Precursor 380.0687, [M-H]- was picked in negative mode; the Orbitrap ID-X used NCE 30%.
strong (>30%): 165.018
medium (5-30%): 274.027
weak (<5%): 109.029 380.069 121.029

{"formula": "C21H16ClNO4", "smiles": "O=C(Nc1ccc(Cl)cc1C(O)c1ccccc1)c1ccc2c(c1)OCO2", "name": "N-{4-chloro-2-[hydroxy(phenyl)methyl]phenyl}-1,3-benzodioxole-5-carboxamide"}
